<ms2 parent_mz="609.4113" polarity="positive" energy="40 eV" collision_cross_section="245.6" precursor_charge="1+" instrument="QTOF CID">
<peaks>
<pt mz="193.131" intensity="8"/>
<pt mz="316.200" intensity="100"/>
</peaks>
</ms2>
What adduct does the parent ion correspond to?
[2M+Na]+
Proposed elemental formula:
C16H27N3O2
Peak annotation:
316.200 C16H27N3NaO2+; 193.131 C9H18N2NaO+
Candidate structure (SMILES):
CN(C)C(=O)CC1CCN(C(=O)NC2C=CCCC2)CC1
